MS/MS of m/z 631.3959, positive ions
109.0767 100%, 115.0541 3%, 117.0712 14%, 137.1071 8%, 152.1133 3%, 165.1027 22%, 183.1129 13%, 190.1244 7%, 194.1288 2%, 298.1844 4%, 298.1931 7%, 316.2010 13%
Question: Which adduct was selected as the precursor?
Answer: [2M+H]+
Question: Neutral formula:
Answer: C18H25N3O2
Question: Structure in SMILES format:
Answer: Cc1n[nH]c(C)c1CC(C)C(=O)NCC(O)Cc1ccccc1
Question: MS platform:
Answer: Bruker timsTOF Pro 2
Question: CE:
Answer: 60 eV
Question: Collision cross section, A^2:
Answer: 243.1
